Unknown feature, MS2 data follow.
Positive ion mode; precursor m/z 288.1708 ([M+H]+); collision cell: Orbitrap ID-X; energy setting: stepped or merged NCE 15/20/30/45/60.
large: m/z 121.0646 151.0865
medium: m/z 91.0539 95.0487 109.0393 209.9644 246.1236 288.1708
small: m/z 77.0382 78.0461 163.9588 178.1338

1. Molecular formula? C16H21N3O2
2. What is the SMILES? COc1ccc(CNC(=O)c2cnn(C(C)C)c2C)cc1
